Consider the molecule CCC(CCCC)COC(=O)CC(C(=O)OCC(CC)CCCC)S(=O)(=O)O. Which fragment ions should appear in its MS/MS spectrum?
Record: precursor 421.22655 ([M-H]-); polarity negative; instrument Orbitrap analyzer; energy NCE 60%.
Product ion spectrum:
80.96458 | 100 = HO3S-; 44.99770 | 14 = CHO2-
